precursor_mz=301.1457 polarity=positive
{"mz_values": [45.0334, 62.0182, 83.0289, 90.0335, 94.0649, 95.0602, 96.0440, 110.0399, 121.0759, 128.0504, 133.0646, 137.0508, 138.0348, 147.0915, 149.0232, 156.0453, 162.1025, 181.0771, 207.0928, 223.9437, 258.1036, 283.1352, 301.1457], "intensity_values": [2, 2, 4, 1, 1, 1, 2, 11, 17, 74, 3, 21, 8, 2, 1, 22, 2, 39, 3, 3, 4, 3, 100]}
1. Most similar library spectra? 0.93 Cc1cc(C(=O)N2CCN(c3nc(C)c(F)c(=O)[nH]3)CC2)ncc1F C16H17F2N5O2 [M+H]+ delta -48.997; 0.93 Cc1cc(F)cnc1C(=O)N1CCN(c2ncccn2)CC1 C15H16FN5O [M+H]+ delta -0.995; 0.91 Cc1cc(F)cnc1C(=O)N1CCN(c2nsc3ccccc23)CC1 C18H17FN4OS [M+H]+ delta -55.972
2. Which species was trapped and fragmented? [M+H]+
3. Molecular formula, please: C16H17FN4O
4. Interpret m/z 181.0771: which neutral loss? C7H8N2
5. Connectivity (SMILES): Cc1nc(C(=O)N2CCN(c3ccccn3)CC2)ccc1F
6. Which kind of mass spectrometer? Orbitrap ID-X
7. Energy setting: stepped or merged NCE 20/45/60
